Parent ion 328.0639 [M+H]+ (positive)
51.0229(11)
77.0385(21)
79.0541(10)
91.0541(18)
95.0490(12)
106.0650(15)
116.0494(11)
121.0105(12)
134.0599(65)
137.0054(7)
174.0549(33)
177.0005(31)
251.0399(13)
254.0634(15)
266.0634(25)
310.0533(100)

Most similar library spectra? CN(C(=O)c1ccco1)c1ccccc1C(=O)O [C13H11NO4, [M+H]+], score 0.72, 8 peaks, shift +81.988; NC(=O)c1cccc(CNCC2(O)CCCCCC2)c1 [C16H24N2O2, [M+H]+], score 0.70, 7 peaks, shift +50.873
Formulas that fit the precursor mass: C17H13NO4S (+0.3 ppm), C18H6FN5O (+3.0 ppm), C11H16Cl2F5N (-4.2 ppm); 41 CHNOPSFCl formulas within 5 ppm
Elemental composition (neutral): C17H13NO4S
For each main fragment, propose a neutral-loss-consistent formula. 310.0533 C17H12NO3S+, 266.0634 C16H12NOS+, 254.0634 C15H12NOS+, 251.0399 C15H9NOS+, 177.0005 C9H5O2S+, 174.0549 C10H8NO2+, 134.0599 C8H8NO+, 77.0385 C6H5+
Diagnostic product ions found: 77.0385 = phenyl
Notes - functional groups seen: carboxylic acid, benzene ring, pyridine
What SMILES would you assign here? Cn1c(=O)c(Sc2ccccc2C(=O)O)c(O)c2ccccc21
MS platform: Orbitrap ID-X, MSn scans merged into one pseudo-MS2
Energy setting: stepped or merged NCE 20/30/40/60
